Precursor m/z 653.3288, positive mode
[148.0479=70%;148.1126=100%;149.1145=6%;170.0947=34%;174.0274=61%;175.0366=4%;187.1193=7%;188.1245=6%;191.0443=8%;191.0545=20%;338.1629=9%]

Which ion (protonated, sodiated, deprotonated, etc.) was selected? [2M+Na]+
Formula: C16H21N5O2
Moieties: aniline nitrogen; urea; benzene ring
Any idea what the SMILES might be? c1cc(CNC(=O)Nc2nccn(C)c2=O)ccc1NCCC
Name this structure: 1-(4-methyl-3-oxo-3,4-dihydropyrazin-2-yl)-3-{[4-(propylamino)phenyl]methyl}urea
Instrument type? Bruker timsTOF Pro 2
Which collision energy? 60 eV
CCS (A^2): 255.4
